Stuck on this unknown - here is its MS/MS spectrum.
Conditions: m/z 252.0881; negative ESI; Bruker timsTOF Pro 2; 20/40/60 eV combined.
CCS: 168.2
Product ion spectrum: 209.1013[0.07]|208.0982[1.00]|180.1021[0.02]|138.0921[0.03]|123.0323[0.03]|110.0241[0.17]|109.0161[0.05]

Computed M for [M-H]-: 252.0881 + 1.0073 = 253.0954
10 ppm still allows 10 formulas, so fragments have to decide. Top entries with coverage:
C12H15NO5 +1.4 ppm, 95%
C10H17F2NO2S +2.3 ppm, 95%
C7H16ClN5O3 +4.8 ppm, 91%
C10H12FN5O2 -8.4 ppm, 94%
Tied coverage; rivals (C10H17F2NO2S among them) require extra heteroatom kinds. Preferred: C12H15NO5, +1.4 ppm, RDBE 6.
The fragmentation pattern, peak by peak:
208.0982 C11H14NO3-, loss of carbon dioxide (CO2)
123.0323 C6H5NO2-, loss of C6H9O3
110.0241 C5H4NO2-, loss of C7H10O3
Output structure O=C(O)c1ccc(C(=O)NCC2CCCOC2)o1, formula C12H15NO5.
